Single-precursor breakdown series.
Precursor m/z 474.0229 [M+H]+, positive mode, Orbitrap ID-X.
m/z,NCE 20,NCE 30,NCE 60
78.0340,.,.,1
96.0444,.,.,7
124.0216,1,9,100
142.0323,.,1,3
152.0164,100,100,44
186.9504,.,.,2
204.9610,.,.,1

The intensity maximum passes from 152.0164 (C7H6NOS+) at low energy to 124.0216 (C6H6NS+) at high energy.
fragments: 152.0164 C7H6NOS+; 124.0216 C6H6NS+
formula: C19H16BrN5O3S
smiles: Cn1ncc(Br)c1C(=O)Oc1cccc(C=NNC(=O)CSc2ccccn2)c1
